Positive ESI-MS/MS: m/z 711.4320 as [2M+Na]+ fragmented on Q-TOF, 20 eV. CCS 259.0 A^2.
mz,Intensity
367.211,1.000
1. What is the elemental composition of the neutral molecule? C19H28N4O2
2. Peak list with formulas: 367.211 C19H28N4NaO2+
